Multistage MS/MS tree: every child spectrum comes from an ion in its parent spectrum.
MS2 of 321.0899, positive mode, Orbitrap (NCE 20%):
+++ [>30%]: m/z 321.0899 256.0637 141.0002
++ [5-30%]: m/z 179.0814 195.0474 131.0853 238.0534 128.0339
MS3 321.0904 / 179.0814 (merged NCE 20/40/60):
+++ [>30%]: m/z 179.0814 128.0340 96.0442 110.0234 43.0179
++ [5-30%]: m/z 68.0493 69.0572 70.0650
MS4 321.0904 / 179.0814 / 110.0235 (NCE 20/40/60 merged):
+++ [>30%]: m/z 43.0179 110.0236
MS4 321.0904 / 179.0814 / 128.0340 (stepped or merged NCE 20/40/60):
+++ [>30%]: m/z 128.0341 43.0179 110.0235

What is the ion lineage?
C15H17N2O4S+, minus C6H6O2S gives C9H11N2O2+, minus C4H7N gives C5H4NO2+
- Ion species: [M+H]+
- Best-fit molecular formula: C15H16N2O4S
- SMILES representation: Cc1cc(C(=O)N2CCC(S(=O)(=O)c3ccccc3)C2)no1
